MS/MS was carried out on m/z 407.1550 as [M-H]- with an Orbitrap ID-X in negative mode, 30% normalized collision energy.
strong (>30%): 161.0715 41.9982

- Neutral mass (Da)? 408.1620
- Which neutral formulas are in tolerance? C22H24N4O2S (+0.7 ppm), C17H27F2N2O5P (-0.7 ppm), C17H25ClN8S (+2.8 ppm), C13H30ClFN4O5S (+3.3 ppm), C24H25ClN2O2 (+4.5 ppm); 77 CHNOPSFCl formulas within 5 ppm
- Predicted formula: C22H24N4O2S
- What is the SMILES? CC(C)c1ccc(-c2nc(C(=O)NCCC(=O)NCc3cccnc3)cs2)cc1
